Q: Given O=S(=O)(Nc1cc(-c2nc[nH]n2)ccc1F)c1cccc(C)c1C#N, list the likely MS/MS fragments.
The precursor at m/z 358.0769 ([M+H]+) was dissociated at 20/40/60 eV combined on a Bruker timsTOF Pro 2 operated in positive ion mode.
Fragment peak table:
{110.041; 0.02 (C6H5FN+) | 123.036; 0.03 | 136.044; 0.03 | 137.052; 0.08 | 149.052; 0.02 | 150.053; 0.16 | 151.055; 0.21 | 158.059; 0.03 | 177.058; 0.06 (C8H6FN4+) | 178.066; 0.75 | 238.091; 0.03 | 252.093; 0.03 | 294.116; 0.05 | 358.077; 1.00 (C16H13FN5O2S+)}
